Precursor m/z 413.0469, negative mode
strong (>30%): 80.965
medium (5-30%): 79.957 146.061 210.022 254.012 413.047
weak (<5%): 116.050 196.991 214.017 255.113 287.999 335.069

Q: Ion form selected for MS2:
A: [M-H]-
Q: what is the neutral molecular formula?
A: C16H18N2O7S2
Q: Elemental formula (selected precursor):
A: C16H17N2O7S2-
Q: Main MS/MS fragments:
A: 254.012 C10H8NO5S-, 210.022 C9H8NO3S-, 146.061 C9H8NO-, 80.965 HO3S-, 79.957 O3S-
Q: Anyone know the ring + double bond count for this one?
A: 9
Q: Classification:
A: Amino acids, peptides, and analogues
Q: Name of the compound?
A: Sulbenicillin
Q: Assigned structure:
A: CC1(C)SC2C(NC(=O)C(c3ccccc3)S(=O)(=O)O)C(=O)N2C1C(=O)O
Q: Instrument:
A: Orbitrap ID-X
Q: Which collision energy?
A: NCE 30%
